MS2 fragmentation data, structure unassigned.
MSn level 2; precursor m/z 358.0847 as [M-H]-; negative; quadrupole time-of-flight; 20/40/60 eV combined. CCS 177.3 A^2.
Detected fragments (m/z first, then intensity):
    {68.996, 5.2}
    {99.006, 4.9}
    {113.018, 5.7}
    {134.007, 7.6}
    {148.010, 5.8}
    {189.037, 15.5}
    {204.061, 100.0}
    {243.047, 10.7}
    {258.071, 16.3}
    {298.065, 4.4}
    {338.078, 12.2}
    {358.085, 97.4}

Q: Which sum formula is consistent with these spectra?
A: C15H16F3N3O2S
Q: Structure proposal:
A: c1ccc(Sc2nccn2C)c(NC(=O)C(C)OCC(F)(F)F)c1
